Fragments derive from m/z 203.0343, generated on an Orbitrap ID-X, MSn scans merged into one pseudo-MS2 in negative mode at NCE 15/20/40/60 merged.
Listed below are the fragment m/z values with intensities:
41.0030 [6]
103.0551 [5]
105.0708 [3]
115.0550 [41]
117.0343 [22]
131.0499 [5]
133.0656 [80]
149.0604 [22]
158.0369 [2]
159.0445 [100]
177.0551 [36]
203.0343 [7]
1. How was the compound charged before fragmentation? [M-H]-
2. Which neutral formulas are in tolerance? C6H9ClN4O2 (+0.8 ppm), C6H8F4O3 (+3.0 ppm), C12H9FS (+3.3 ppm), C11H8O4 (-3.3 ppm); 6 CHNOPSFCl formulas within 5 ppm
3. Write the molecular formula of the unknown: C11H8O4
4. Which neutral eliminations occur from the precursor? CO2 (carbon dioxide) to 159.0445
5. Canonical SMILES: Cc1c(C(=O)O)oc(=O)c2ccccc12
